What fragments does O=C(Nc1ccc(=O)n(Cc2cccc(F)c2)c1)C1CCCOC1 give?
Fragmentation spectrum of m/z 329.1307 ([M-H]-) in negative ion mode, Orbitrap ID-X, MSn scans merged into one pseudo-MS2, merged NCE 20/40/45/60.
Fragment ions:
{"mz": [41.9984, 52.0192, 107.0252, 108.0330, 135.0201, 219.0777, 220.0854, 329.1308], "abundance": [143, 26, 155, 47, 1000, 26, 274, 202]}
